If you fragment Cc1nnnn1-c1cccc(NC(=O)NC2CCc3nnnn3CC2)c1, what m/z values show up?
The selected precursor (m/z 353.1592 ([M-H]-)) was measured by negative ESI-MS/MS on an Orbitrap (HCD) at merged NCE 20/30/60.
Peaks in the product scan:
Mass: 42.0093 131.0484 131.0608 145.0639 152.0939 174.0782 178.0734 353.1597
rel_int: 2.3 10.6 4.0 5.9 11.6 100.0 2.1 4.3
